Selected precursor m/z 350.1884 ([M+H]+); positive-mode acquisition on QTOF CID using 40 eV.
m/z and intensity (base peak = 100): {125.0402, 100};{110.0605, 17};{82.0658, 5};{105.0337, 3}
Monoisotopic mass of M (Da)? 349.1802. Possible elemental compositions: C18H24FN3O3 (+2.7 ppm), C18H24F5N (-5.1 ppm), C13H25ClFN7O (+5.2 ppm), C11H21F2N9O2 (+7.1 ppm); 39 CHNOPSFCl formulas within 10 ppm. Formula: C18H24FN3O3. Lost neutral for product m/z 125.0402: C11H19N3O2. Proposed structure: N(Cc1ccc(OC(C)C)c(F)c1)C(=O)N(C)Cc1c(C)noc1C.
